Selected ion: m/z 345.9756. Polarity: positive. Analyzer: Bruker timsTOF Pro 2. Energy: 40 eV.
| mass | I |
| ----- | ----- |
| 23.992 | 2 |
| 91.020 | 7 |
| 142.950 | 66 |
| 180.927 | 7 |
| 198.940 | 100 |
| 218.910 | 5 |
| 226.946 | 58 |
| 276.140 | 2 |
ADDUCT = [M+H]+
NEUTRAL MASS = 344.9670
FORMULA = C12H12BrNO4S
FRAGMENTS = 218.910 C6H4BrO2S+, 180.927 C7H2BrO+
GROUPS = carboxylic acid, sulfonamide, benzene ring, aryl bromide
NAME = 2-bromo-4-(1,2,3,6-tetrahydropyridine-1-sulfonyl)benzoic acid
SMILES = O=C(O)c1ccc(S(=O)(=O)N2CC=CCC2)cc1Br
